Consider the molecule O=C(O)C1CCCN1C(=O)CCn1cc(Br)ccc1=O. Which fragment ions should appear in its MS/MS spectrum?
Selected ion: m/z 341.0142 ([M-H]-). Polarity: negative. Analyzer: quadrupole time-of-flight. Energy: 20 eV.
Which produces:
112.986 / 10, 168.067 / 36 = C8H10NO3-, 171.941 / 100 = C5H3BrNO-
